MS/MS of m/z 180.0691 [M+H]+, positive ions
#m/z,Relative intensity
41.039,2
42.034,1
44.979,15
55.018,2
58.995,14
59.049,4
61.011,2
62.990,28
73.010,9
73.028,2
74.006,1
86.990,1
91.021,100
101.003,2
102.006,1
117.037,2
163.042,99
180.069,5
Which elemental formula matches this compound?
C6H13NO3S
Formula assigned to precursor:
C6H14NO3S+
Annotated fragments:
163.042 C6H11O3S+, 91.021 C3H7OS+, 73.010 C3H5S+, 58.995 C2H3S+, 44.979 CHS+
Can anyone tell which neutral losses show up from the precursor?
H3N (ammonia) to 163.042
Equivalents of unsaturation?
1
Name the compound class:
Carboxylic acids and derivatives / Amino acids, peptides, and analogues
Structure, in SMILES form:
NC(CSCCCO)C(=O)O
Identify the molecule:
Fudosteine
MS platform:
Orbitrap ID-X
Which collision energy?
NCE 15/20/60 merged
